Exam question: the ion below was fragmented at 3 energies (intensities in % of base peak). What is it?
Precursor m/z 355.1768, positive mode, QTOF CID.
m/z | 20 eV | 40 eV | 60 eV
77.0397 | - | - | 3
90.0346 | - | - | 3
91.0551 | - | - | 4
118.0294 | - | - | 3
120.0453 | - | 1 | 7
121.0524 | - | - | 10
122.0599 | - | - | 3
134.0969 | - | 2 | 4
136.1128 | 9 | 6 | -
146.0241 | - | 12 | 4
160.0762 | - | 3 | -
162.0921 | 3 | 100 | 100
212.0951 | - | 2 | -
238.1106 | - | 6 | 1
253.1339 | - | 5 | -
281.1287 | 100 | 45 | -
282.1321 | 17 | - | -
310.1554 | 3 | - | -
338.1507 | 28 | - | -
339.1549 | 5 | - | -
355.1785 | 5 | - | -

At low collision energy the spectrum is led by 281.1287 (C17H17N2O2+); at high energy, 162.0921 (C10H12NO+) takes over.
{"adduct": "[M+H]+", "fragments": "338.1507 C19H20N3O3+, 281.1287 C17H17N2O2+, 162.0921 C10H12NO+, 146.0241 C8H4NO2+", "formula": "C19H22N4O3", "smiles": "Cc1cc(C(=O)Nc2cccc(C(=O)NCC(N)=O)c2)c(C)n1C1CC1"}
